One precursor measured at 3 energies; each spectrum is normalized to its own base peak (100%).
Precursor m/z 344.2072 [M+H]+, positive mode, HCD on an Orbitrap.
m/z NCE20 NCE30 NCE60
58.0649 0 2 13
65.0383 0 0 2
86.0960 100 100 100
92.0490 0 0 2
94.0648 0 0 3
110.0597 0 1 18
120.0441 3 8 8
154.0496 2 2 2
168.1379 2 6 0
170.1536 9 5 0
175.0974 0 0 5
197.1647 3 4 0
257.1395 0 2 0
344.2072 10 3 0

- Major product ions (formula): 110.0597 C6H8NO+, 86.0960 C5H12N+, 58.0649 C3H8N+
- What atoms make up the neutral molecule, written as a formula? C18H25N5O2
- Structure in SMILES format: CCN(CC)CC12COCC1CN(C(=O)c1nnn3ccccc13)C2
